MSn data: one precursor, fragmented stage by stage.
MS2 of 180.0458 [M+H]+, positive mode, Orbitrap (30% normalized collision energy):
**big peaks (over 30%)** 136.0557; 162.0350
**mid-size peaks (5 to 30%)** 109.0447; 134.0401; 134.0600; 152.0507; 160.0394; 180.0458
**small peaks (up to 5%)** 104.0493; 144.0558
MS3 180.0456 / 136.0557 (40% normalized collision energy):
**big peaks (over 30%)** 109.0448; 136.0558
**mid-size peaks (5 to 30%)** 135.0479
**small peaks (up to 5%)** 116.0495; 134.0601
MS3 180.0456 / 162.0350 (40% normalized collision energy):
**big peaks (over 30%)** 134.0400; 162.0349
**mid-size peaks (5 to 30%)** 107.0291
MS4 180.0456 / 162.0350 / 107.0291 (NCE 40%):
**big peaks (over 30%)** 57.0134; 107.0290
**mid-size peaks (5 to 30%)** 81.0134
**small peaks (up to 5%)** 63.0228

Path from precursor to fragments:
C9H7FNO2+, minus CO2 gives C8H7FN+
C9H7FNO2+, minus H2O gives C9H5FNO+, minus C2HNO gives C7H4F+
- Elemental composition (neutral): C9H6FNO2
- SMILES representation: c1cc(F)c2c(C(=O)O)c[nH]c2c1
- Compound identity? 4-FLUORO-1H-INDOLE-3-CARBOXYLIC ACID
